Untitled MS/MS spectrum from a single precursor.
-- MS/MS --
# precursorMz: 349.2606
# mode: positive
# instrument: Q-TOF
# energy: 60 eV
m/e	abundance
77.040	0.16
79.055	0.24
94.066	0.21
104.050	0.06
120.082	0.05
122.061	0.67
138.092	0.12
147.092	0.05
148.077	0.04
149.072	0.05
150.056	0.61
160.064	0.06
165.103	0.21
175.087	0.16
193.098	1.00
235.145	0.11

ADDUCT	[M+H]+
FORMULA	C19H32N4O2
SMILES	CCCN(CCN1CCN(CC)CC1)C(=O)c1cc(CC)[nH]c(=O)c1
